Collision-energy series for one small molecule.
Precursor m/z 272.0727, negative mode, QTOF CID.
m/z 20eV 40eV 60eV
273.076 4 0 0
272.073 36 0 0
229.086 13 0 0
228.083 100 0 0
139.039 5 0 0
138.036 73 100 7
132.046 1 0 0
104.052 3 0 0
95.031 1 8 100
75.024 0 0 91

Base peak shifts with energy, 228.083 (C14H11FNO-) first, then 95.031 (C6H4F-) at the top of the ramp.
1. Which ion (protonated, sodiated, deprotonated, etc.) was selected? [M-H]-
2. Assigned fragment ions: 228.083 C14H11FNO-; 138.036 C7H5FNO-; 95.031 C6H4F-; 75.024 C6H3-
3. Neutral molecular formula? C15H12FNO3
4. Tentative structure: O=C(O)c1cccc(CNC(=O)c2cccc(F)c2)c1
